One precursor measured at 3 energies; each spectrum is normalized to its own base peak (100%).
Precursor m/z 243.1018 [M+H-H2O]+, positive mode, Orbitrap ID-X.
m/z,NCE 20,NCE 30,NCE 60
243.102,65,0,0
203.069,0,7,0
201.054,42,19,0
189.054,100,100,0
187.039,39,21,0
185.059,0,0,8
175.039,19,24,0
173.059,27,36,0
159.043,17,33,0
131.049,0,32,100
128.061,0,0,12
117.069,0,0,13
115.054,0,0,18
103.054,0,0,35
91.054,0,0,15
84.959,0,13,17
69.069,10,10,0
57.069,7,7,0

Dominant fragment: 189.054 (C11H9O3+) at low energy, 131.049 (C9H7O+) at high energy.
{"formula": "C15H16O4", "class": "Phenylpropanoids and polyketides > Coumarins and derivatives", "np_class": "Shikimates and Phenylpropanoids / Coumarins / Simple coumarins", "smiles": "COc1ccc2ccc(=O)oc2c1CC1OC1(C)C", "name": "Meranzin"}
